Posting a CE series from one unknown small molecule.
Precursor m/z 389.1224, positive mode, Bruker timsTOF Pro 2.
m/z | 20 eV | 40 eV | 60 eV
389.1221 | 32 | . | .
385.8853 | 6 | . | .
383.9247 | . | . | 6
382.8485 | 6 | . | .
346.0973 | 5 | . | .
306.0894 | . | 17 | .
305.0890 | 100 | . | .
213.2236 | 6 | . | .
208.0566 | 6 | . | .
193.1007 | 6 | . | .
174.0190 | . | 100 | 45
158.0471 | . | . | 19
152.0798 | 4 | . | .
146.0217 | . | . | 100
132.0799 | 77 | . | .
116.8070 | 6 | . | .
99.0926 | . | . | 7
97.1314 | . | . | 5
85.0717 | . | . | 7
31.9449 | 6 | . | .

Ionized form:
[M+H]+
Composition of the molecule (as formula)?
C19H15F3N4O2
Tentative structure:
Cc1nnc(C2Cc3ccccc3CN2C(=O)c2ccc(C(F)(F)F)nc2)o1
